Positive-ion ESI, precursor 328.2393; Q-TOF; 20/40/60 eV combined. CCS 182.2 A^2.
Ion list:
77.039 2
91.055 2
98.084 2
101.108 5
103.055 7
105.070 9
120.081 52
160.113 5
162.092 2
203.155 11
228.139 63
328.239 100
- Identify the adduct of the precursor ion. [M+H]+
- Empirical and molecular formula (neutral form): C20H29N3O
- Compound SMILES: CN1CCN(CC(NC(=O)CC2C=CCC2)c2ccccc2)CC1
